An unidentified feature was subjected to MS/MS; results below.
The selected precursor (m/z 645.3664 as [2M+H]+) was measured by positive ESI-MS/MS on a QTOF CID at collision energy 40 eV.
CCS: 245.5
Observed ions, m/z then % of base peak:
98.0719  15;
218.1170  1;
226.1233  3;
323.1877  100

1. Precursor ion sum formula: C38H45N8O2+
2. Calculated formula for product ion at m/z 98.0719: C4H8N3+
3. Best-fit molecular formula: C19H22N4O
4. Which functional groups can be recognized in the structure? aniline nitrogen, benzene ring
5. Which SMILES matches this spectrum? Cc1cccc(COc2cccc(NCc3nnc(C)n3C)c2)c1
